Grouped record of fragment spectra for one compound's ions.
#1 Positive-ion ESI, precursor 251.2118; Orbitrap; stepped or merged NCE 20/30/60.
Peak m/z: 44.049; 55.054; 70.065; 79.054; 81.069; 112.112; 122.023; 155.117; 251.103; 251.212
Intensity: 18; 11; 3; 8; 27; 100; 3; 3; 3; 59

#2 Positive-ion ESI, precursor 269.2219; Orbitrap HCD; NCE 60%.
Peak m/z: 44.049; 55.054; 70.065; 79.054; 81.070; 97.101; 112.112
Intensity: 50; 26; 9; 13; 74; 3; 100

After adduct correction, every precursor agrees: 268.2151 from 251.2118 as [M+H-H2O]+, 268.2146 from 269.2219 as [M+H]+.
Which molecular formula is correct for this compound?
C15H28N2O2
Annotate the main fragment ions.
from the [M+H-H2O]+ precursor, 112.112 C7H14N+, 81.069 C6H9+, 79.054 C6H7+, 55.054 C4H7+, 44.049 C2H6N+
Please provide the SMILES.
CN(CC1(O)CCCC1)C(=O)NC1CCCCCC1
